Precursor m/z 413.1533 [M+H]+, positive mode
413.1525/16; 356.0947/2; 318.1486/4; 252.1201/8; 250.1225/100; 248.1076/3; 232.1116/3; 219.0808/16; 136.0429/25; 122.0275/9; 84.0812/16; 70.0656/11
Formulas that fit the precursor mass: C14H28N4O6S2 (+2.4 ppm), C13H23F2N6O5P (+6.0 ppm), C19H26Cl2N4O2 (+6.7 ppm); 176 CHNOPSFCl formulas within 10 ppm. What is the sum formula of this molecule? C14H28N4O6S2. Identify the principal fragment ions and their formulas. 250.1225 C9H20N3O3S+, 219.0808 C8H15N2O3S+, 136.0429 C4H10NO2S+. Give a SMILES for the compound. CC(NS(C)(=O)=O)C(=O)NC1CC(N(C)C(=O)C(C)(C)NS(C)(=O)=O)C1. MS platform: Bruker timsTOF Pro 2. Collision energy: 20/40/60 eV combined. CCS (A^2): 182.8.
